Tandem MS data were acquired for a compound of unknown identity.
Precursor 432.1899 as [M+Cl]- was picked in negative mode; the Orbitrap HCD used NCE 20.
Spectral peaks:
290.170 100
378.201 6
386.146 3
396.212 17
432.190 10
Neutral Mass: 397.2188
Precursor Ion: C23H31ClN3OS-
Fragments: 396.212 C23H30N3OS-, 378.201 C23H28N3S-, 290.170 C16H24N3S-
Neutral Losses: ClH (hydrogen chloride) to 396.212
Formula: C23H31N3OS
Rdbe: 10
Smiles: CN(C)C1CCCCC1NC(=S)NC(c1ccccc1)C(O)c1ccccc1
